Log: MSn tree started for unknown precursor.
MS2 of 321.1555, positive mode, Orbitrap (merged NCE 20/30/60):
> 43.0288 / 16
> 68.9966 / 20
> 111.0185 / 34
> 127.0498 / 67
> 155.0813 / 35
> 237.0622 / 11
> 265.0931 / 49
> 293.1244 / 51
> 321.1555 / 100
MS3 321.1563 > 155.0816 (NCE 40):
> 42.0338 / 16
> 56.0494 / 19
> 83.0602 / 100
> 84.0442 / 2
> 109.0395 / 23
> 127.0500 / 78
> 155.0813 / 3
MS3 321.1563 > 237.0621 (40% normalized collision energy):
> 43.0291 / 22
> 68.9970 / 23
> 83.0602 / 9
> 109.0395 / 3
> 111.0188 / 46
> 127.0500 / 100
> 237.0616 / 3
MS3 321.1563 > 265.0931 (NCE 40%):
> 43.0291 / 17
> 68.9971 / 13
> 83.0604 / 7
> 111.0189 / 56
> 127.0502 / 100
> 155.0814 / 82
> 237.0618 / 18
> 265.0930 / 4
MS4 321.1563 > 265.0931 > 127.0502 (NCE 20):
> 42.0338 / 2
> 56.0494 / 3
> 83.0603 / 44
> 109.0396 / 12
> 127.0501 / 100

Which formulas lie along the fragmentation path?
C15H21N4O4+ -(C8H10N2O2)-> C7H11N2O2+
C15H21N4O4+ -(C4H8)-> C11H13N4O4+ -(C6H6N2O2)-> C5H7N2O2+
Adduct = [M+H]+
Formula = C15H20N4O4
Smiles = CCOC(=O)c1cnn(-c2nc(OCC)cc(OCC)n2)c1C
